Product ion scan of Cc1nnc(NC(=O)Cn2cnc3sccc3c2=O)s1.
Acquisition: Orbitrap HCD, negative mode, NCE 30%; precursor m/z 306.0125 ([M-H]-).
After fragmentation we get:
strong: 114.013 [C3H4N3S-], 150.997 [C6H3N2OS-], 165.012 [C7H5N2OS-], 190.991 [C8H3N2O2S-], 233.013, 306.012 [C11H8N5O2S2-]
medium: 57.975
weak: 162.997 [C7H3N2OS-]
